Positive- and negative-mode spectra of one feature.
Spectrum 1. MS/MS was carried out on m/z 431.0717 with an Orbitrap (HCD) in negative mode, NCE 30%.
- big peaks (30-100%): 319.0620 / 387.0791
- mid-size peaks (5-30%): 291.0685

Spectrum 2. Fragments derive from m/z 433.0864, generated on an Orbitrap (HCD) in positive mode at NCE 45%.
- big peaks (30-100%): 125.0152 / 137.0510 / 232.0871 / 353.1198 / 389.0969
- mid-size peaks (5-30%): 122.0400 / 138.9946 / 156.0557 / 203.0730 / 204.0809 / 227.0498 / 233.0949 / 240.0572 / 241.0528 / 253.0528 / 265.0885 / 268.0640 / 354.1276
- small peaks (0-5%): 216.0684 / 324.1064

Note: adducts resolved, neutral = 432.0790 from 431.0717 as [M-H]-; 432.0791 from 433.0864 as [M+H]+.
Formula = C23H14ClFN4O2
Fragments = from the [M+H]+ precursor, 389.0969 C22H15ClFN4+, 354.1276 C22H15FN4+, 353.1198 C22H14FN4+, 138.9946 C7H4ClO+, 125.0152 C7H6Cl+
Smiles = c1ccc(Cl)cc1C(=O)Cn1c(=O)n2nc(-c3cccc(F)c3)nc2c2ccccc21
